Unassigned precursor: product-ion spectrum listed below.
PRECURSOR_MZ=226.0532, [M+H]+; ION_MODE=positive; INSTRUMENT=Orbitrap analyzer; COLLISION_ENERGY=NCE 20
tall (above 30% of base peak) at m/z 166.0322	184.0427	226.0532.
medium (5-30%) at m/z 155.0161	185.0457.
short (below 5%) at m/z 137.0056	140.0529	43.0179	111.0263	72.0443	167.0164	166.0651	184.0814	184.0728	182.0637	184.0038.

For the [M+H]+ case the neutral comes to 226.0532 - 1.0073 = 225.0459 Da.
Exam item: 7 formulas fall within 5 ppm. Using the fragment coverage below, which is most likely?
C10H11NO3S -0.2 ppm, 95%
C8H5F2N5O -1.3 ppm, 49%
C11H4FN5 +3.8 ppm, 41%
Since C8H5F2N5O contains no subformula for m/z 166.0322, and C10H11NO3S yields C8H8NOS+, the latter is preferred.
On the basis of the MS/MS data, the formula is C10H11NO3S (-0.2 ppm; 6 rings and double bonds).
Annotated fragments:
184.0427 C8H10NO2S+, loss of ketene (C2H2O)
166.0322 C8H8NOS+, loss of C2H4O2
155.0161 C7H7O2S+, loss of C3H5NO
137.0056 C7H5OS+, loss of C3H7NO2
Suggested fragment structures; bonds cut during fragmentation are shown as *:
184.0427 *N1CCc2sc(C(=O)O)cc2C1
Pretty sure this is CC(=O)N1CCc2sc(C(=O)O)cc2C1 - formula checks out as C10H11NO3S.
Similar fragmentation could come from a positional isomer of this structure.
